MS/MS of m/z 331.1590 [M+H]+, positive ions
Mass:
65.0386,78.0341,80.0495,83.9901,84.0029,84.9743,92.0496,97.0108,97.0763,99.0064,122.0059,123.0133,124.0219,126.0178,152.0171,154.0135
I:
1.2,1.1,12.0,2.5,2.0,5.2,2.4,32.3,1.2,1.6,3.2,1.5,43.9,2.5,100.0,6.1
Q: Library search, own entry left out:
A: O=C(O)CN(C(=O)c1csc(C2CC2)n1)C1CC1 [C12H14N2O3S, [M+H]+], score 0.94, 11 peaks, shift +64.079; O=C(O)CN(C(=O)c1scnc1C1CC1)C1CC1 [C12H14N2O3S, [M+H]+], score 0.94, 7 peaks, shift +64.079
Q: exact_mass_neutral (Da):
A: 330.1514
Q: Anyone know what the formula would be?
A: C17H22N4OS
Q: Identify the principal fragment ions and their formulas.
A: 152.0171 C7H6NOS+, 124.0219 C6H6NS+, 80.0495 C5H6N+
Q: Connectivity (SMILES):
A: Cc1cc(C)n(C2CCCN(C(=O)c3csc(C4CC4)n3)C2)n1
Q: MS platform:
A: Bruker timsTOF Pro 2
Q: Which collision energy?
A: 60 eV
Q: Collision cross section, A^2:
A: 178.9
